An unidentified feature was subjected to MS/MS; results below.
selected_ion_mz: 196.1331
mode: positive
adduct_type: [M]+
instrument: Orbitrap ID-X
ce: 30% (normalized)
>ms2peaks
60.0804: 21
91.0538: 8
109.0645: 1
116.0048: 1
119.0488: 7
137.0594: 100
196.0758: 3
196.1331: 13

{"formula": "C11H18NO2+", "smiles": "C[N+](C)(C)CCc1ccc(O)c(O)c1", "name": "Coryneine"}
